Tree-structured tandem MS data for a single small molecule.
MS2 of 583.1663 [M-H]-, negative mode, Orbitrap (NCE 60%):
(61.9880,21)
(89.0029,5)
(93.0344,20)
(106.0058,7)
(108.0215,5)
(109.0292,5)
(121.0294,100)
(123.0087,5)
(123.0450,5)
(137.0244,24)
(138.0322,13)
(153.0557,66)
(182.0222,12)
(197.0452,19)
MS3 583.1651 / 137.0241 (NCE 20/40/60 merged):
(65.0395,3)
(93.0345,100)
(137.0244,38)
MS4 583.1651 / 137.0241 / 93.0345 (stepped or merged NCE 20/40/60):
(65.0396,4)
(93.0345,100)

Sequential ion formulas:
C26H31O15-, minus C19H26O12 gives C7H5O3-, minus CO2 gives C6H5O-
formula: C26H32O15
class: Phenylpropanoids and polyketides > Tannins > Hydrolyzable tannins
name: Seguinoside F
smiles: COc1cc(C(=O)OCC2(O)COC(OC3C(Oc4ccc(O)cc4)OC(CO)C(O)C3O)C2O)cc(OC)c1O
